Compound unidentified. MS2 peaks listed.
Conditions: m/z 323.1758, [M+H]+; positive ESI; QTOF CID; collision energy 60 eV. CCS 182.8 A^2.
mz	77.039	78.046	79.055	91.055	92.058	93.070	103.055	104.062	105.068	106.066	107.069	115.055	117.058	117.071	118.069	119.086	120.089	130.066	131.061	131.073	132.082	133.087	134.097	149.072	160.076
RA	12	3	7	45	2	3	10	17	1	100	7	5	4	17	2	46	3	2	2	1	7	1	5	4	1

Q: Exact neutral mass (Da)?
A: 322.1681
Q: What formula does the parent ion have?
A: C20H23N2O2+
Q: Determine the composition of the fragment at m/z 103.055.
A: C8H7+
Q: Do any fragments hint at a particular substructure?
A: 91.055 = benzyl/tropylium, 77.039 = phenyl
Q: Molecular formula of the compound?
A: C20H22N2O2
Q: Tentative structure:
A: CCc1ccc(CC(=O)N2CCCc3c(C(N)=O)cccc32)cc1
